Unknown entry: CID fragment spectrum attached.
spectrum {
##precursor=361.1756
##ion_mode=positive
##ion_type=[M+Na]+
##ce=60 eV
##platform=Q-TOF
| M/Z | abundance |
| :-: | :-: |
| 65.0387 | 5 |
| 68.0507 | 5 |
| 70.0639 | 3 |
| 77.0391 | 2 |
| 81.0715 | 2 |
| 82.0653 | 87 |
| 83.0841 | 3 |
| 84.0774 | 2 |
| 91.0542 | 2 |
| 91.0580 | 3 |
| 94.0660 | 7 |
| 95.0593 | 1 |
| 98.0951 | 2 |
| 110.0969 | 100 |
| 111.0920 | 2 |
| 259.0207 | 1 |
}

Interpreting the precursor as [M+Na]+ gives M = 361.1756 - 22.9892, i.e. 338.1864 Da.
Exam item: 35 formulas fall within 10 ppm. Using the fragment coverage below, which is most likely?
C18H22N6O +2.6 ppm, 98%
C18H30N2S2 +4.0 ppm, 99%
C15H26N6OS -7.4 ppm, 99%
Fragment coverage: C18H22N6O equals C18H30N2S2. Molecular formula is C18H22N6O (+2.6 ppm, RDBE 11).
Explaining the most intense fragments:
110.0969 C7H12N+, loss of C11H10N5NaO
94.0660 C6H8N+, loss of C12H14N5NaO
82.0653 C5H8N+, loss of C13H14N5NaO
68.0507 C4H6N+, loss of C14H16N5NaO
65.0387 C5H5+, loss of C13H17N6NaO
Fragmentation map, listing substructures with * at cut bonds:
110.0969 *CC1CCCCN1C*
82.0653 *C1CCCCN1*
These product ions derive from Cc1cnn(CC2CCCCN2Cc2nc(-c3ccccn3)no2)c1, molecular formula C18H22N6O.
